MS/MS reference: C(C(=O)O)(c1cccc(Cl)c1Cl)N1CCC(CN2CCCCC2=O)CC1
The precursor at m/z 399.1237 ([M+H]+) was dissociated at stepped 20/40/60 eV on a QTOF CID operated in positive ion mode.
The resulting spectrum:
peak_mz;rel. int.;ion
84.081;33;C5H10N+
98.096;26;C6H12N+
112.075;30;C6H10NO+
180.138;32;C11H18NO+
300.056;30;C14H16Cl2NO2+
353.120;27;C18H23Cl2N2O+
399.125;100;C19H25Cl2N2O3+
CCS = 187.3
